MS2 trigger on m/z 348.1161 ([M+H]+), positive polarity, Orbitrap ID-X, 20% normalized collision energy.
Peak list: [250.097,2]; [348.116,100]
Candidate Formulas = C9H17ClF3N7O2 (+1.1 ppm), C20H17N3OS (-1.2 ppm), C10H22ClN3O8 (-2.1 ppm); 40 CHNOPSFCl formulas within 5 ppm
Formula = C20H17N3OS
Rdbe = 14
Smiles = Cc1ccc2nc(-c3ccc(NC(=O)Cc4cccs4)cc3)[nH]c2c1
